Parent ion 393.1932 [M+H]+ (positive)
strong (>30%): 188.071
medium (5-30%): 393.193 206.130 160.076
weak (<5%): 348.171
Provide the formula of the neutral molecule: C22H24N4O3
What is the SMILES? NC(=O)CN1CCc2ccc(NC(=O)CN3CCc4ccccc4C3=O)cc2C1
Which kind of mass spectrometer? Bruker timsTOF Pro 2
Which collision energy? 20 eV
Collision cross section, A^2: 205.2
